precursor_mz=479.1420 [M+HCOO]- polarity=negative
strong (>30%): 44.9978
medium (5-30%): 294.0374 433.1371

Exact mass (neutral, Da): 434.1431. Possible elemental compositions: C11H23F5N4O8 (+0.4 ppm), C22H27ClN2O3S (+1.6 ppm), C18H26ClF2N4O2P (-2.8 ppm), C19H26Cl2F2N4O (-3.2 ppm), C16H28F2O9S (+3.7 ppm); 112 CHNOPSFCl formulas within 5 ppm. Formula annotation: C22H27ClN2O3S. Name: 2-{[(4-chlorophenyl)sulfonyl]-3,4-dimethylanilino}-N-cyclohexylacetamide. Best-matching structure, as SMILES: Cc1ccc(N(CC(=O)NC2CCCCC2)S(=O)(=O)c2ccc(Cl)cc2)cc1C. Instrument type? Orbitrap ID-X. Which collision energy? stepped or merged NCE 15/20/60.
